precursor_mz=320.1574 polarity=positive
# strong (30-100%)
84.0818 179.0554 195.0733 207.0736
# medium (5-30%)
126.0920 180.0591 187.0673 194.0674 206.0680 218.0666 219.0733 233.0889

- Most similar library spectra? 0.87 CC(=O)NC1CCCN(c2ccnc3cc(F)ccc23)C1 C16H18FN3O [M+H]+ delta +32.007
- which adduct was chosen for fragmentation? [M+H]+
- Monoisotopic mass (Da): 319.1496
- State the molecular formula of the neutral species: C17H19F2N3O
- Peak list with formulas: 233.0889 C13H11F2N2+, 219.0733 C12H9F2N2+, 207.0736 C11H9F2N2+, 195.0733 C10H9F2N2+, 194.0674 C10H8F2N2+, 179.0554 C10H7F2N+, 126.0920 C7H12NO+, 84.0818 C5H10N+
- What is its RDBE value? 9
- Can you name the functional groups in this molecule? amide, benzene ring, pyridine, piperidine, aryl fluoride
- Which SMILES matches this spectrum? c1(F)c(F)ccc2c(N3CCCC(NC(C)=O)C3)cc(C)nc12
- MS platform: Bruker timsTOF Pro 2
- Which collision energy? 60 eV
- Collision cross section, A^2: 170.9
